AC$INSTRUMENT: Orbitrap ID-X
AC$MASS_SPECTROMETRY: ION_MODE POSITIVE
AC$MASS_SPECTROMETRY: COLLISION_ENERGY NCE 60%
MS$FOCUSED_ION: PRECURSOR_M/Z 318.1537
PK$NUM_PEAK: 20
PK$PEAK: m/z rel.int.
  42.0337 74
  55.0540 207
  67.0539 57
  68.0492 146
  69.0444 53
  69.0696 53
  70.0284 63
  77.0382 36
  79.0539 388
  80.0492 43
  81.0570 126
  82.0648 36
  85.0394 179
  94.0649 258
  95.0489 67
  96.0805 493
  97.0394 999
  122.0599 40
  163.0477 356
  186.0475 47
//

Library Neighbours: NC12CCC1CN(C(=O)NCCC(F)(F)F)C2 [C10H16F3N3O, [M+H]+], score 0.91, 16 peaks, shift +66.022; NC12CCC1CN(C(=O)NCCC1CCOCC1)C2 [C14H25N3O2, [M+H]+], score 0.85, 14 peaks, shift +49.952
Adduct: [M+H]+
Formula: C13H18F3N5O
Precursor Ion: C13H19F3N5O+
Fragments: 163.0477 C6H6F3N2+; 97.0394 C4H5N2O+; 96.0805 C6H10N+; 94.0649 C6H8N+; 85.0394 C3H5N2O+; 79.0539 C6H7+; 68.0492 C4H6N+; 55.0540 C4H7+
Smiles: Cn1nc(C(F)(F)F)cc1CNC(=O)N1CC2CCC2(N)C1
